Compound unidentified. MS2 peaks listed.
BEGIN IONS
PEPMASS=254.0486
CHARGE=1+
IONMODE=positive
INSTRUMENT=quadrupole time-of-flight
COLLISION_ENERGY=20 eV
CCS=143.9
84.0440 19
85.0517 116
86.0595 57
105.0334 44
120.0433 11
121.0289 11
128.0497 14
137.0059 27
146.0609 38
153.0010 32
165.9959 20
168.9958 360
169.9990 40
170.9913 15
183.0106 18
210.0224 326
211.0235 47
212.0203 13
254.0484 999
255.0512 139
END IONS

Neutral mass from [M+H-CH3OH]+: 254.0486 + 31.0189 = 285.0675 Da.
10 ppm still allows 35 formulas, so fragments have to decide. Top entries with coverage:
C12H15NO5S +1.6 ppm, 76%
C12H13ClFN3O2 -1.7 ppm, 69%
C14H12N3O2P +2.9 ppm, 69%
C7H16ClN5O3S +4.6 ppm, 77%
Equal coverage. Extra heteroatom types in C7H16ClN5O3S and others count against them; C12H15NO5S stands (+1.6 ppm, RDBE 6).
Annotated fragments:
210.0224 C9H8NO3S+, loss of C2H4O
168.9958 C7H5O3S+, loss of C4H7NO
153.0010 C7H5O2S+, loss of C4H7NO2
105.0334 C7H5O+, loss of C4H7NO3S; benzoyl
86.0595 C4H8NO+, loss of C7H4O3S
85.0517 C4H7NO+, loss of C7H5O3S
Candidate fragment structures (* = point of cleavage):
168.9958 *C(=O)c1ccccc1S(*)(=O)=O
105.0334 *C(=O)c1ccccc1*
86.0595 *N1CCOCC1
85.0517 *N1CCOCC1
These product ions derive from COC(=O)c1ccccc1S(=O)(=O)N1CCOCC1, molecular formula C12H15NO5S.
